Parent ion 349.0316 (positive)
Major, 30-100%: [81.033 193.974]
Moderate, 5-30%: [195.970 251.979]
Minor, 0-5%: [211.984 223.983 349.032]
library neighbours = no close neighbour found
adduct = [M+H]+
formula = C15H12N2O4S2
precursor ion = C15H13N2O4S2+
fragments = 251.979 C10H6NO3S2+, 193.974 C8H4NOS2+, 81.033 C5H5O+
smiles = O=C(COC(=O)c1csc(-c2cccs2)n1)NCc1ccco1
instrument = Bruker timsTOF Pro 2
collision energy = 20 eV
ccs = 178.0
